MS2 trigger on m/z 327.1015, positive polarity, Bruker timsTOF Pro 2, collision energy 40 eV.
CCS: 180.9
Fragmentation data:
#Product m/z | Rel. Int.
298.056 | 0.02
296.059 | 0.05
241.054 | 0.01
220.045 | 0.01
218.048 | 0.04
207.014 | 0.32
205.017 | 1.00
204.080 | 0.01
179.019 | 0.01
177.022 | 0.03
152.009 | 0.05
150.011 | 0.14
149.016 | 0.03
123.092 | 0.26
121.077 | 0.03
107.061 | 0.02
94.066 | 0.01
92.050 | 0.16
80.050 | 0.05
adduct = [M+H]+
neutral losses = CH5N (methylamine) to 296.059
formula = C17H15ClN4O
smiles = c1cc(Cl)ccc1-c1cc(C(=O)N(C)Cc2ccccn2)[nH]n1
name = 3-(4-chlorophenyl)-N-methyl-N-[(pyridin-2-yl)methyl]-1H-pyrazole-5-carboxamide
